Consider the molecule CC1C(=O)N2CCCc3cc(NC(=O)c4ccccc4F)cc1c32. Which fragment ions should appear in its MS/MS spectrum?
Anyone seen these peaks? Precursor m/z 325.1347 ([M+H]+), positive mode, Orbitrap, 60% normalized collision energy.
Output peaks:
m/z	INTENSITY
123.0236	1000
130.0646	31
148.0753	50
158.0960	30
173.1070	20
176.0703	41
176.1070	21
186.0911	155
187.0862	40
189.0781	60
201.1020	58
202.1096	29
204.1017	83
251.0979	20
269.1085	41
